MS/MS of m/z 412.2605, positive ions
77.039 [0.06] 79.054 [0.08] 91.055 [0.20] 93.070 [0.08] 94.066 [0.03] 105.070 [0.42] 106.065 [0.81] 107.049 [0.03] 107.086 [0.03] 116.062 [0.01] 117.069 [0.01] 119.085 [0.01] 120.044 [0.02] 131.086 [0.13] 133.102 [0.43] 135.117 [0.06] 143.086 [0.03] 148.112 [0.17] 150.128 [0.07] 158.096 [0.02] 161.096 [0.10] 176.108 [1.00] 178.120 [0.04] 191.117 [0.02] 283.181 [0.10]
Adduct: [M+H]+
Neutral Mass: 411.2522
Candidate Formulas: C17H39ClN5O2P (+0.6 ppm), C24H33N3O3 (+2.5 ppm), C21H37N3O3S (-5.7 ppm); 50 CHNOPSFCl formulas within 10 ppm
Formula: C24H33N3O3
Fragments: 176.108 C11H14NO+, 148.112 C10H14N+, 133.102 C10H13+, 106.065 C7H8N+, 91.055 C7H7+
Groups: amide; benzene ring
Smiles: CC(=O)NC12CC3CC(C1)CC(C(=O)NCc1cccc(NC(=O)C(C)C)c1)(C3)C2
Instrument: Bruker timsTOF Pro 2
Collision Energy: 60 eV
Ccs: 199.1
